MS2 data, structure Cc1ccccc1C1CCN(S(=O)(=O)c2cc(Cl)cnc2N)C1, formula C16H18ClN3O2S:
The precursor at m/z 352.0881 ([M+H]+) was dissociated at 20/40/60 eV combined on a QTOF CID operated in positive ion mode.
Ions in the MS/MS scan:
91.055 (0.04) | 92.038 (0.04) | 99.995 (0.09) | 105.071 (0.08) | 111.996 (0.06) | 115.055 (0.04) | 117.071 (0.06) | 127.007 (0.35) | 128.063 (0.09) | 130.077 (0.08) | 131.086 (0.05) | 132.085 (0.04) | 143.087 (0.09) | 145.018 (0.08) | 145.101 (0.20) | 160.113 (1.00) | 190.969 (0.08) | 192.984 (0.12) | 219.995 (0.08) | 352.089 (0.89)
Collision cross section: 172.1
